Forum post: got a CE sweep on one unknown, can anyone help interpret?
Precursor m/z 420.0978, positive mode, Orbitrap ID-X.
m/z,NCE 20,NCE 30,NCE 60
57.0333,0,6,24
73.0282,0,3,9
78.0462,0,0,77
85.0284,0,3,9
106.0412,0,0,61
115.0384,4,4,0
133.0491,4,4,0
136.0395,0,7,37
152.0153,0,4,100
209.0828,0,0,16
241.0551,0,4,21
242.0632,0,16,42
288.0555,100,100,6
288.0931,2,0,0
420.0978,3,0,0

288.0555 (C12H10N5O2S+) rules the low-energy spectrum, and 152.0153 (C5H4N4S+) rules the high-energy one.
Precursor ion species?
[M+H]+
Give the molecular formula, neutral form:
C17H17N5O6S
What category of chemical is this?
Purine nucleosides
Q: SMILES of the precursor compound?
C(Sc1ncnc2c1ncn2C1OC(CO)C(O)C1O)c1ccc([N+](=O)[O-])cc1
